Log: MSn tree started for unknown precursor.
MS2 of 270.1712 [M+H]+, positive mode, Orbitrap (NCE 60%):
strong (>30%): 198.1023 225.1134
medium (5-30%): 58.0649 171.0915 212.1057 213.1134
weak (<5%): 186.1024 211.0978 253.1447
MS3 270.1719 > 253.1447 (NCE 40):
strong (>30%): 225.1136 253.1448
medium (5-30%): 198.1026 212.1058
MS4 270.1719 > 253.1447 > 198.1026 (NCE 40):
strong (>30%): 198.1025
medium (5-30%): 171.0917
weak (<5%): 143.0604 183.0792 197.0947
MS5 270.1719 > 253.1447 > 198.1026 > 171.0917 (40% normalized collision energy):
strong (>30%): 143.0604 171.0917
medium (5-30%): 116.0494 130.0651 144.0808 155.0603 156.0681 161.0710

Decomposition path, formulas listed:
C15H20N5+ -(H3N)-> C15H17N4+ -(C3H5N)-> C12H12N3+ -(CHN)-> C11H11N2+
What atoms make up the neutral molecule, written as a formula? C15H19N5. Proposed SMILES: Cc1ccc2nc(NCCCN)c3ncc(C)n3c2c1.
